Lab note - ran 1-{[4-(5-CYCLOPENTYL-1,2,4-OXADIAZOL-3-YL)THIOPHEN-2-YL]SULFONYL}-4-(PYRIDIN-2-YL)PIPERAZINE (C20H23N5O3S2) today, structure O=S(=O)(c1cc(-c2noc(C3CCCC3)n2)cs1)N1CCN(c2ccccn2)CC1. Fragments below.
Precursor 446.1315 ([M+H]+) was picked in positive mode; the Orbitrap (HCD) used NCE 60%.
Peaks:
- Big peaks, >30%: 95.060 [C5H7N2+]
- Mid-size peaks, 5-30%: 107.060 [C6H7N2+],121.076 [C7H9N2+]
- Small peaks, <5%: 69.069 [C5H9+],94.052 [C5H6N2+],96.044,108.068 [C6H8N2+],119.060 [C7H7N2+],133.076 [C8H9N2+]
